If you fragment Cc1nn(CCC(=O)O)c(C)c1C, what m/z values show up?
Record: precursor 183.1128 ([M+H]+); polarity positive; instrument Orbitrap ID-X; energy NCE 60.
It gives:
41.0385, 0.059; 42.0337, 0.160; 53.0384, 0.041; 55.0176, 0.457; 55.0540, 0.104; 56.0492, 0.115; 57.0696, 0.082; 67.0539, 0.044; 70.0648, 0.132; 73.0281, 0.066; 82.0648, 0.047; 83.0600, 0.067; 111.0913, 1.000; 123.0913, 0.180; 127.0499, 0.048
